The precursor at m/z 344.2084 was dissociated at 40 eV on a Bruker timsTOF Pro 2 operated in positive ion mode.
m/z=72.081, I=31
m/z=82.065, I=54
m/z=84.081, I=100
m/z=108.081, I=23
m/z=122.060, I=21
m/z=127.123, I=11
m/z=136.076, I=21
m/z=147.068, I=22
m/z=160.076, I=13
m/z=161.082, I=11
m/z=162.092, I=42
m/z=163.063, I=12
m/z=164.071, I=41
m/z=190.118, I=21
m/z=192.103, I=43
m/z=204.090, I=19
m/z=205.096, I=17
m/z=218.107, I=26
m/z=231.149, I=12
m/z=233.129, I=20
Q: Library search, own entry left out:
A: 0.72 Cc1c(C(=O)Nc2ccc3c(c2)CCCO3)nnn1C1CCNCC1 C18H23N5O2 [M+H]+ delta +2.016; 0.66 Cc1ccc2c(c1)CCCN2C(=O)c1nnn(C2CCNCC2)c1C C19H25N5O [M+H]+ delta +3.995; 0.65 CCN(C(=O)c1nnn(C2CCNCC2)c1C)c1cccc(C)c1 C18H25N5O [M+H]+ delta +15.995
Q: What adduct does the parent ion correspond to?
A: [M+H]+
Q: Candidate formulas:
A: C10H27ClFN9O (0.0 ppm), C18H25N5O2 (+0.9 ppm), C13H28F3N5S (-1.8 ppm), C12H31Cl2N7 (-2.0 ppm); 28 CHNOPSFCl formulas within 10 ppm
Q: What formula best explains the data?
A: C18H25N5O2
Q: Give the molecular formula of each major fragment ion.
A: 162.092 C10H12NO+; 84.081 C5H10N+; 82.065 C5H8N+
Q: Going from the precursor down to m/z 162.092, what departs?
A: C8H14N4O
Q: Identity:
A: N-(4-ethoxy-3-methylphenyl)-5-methyl-1-(piperidin-4-yl)-1H-1,2,3-triazole-4-carboxamide
Q: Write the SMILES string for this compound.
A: CCOc1ccc(NC(=O)c2nnn(C3CCNCC3)c2C)cc1C
